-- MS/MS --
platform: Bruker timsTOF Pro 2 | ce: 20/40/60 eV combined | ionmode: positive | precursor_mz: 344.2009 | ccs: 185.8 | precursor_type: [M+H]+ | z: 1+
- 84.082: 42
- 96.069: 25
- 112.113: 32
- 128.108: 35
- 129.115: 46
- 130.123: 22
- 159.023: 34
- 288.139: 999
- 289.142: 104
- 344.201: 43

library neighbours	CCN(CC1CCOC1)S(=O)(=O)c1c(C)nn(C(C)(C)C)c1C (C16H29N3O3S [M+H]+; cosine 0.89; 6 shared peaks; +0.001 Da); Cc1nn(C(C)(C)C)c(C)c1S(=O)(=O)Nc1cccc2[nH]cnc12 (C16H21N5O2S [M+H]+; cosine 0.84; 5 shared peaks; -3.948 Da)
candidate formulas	C16H29N3O3S (+1.9 ppm), C12H29N3O8 (-5.4 ppm), C14H28F3N3OS (+9.0 ppm), C12H31ClN5O2P (+9.4 ppm), C12H25N9OS (+9.7 ppm); 37 CHNOPSFCl formulas within 10 ppm
formula	C16H29N3O3S
fragments	288.139 C12H22N3O3S+, 129.115 C7H15NO+, 128.108 C7H14NO+, 112.113 C7H14N+, 84.082 C5H10N+
smiles	Cc1nn(C(C)(C)C)c(C)c1S(=O)(=O)N1CC(C)OC(C)(C)C1
